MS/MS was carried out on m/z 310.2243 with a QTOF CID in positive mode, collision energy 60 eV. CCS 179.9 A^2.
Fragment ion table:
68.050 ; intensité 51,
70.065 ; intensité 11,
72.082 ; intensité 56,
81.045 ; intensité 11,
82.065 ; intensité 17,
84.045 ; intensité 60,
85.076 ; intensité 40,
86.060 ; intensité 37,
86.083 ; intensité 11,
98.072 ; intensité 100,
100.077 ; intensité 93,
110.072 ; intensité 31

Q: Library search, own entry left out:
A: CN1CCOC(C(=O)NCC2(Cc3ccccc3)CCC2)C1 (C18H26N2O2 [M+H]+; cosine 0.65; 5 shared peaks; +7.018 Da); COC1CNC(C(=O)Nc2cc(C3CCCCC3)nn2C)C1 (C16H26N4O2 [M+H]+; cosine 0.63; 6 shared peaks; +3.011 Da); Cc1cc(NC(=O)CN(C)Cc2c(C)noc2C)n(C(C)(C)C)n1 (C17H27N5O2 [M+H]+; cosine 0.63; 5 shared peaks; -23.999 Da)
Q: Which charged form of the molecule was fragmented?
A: [M+H]+
Q: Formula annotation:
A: C15H27N5O2
Q: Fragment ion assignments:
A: 100.077 C5H10NO+; 98.072 C4H8N3+; 84.045 C4H6NO+; 72.082 C4H10N+; 68.050 C4H6N+
Q: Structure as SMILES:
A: Cc1cc(NC(=O)CN(C)C2CNCC2O)n(C(C)(C)C)n1
Q: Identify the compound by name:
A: N-(1-tert-butyl-3-methyl-1H-pyrazol-5-yl)-2-{[(3S,4S)-4-hydroxypyrrolidin-3-yl](methyl)amino}acetamide
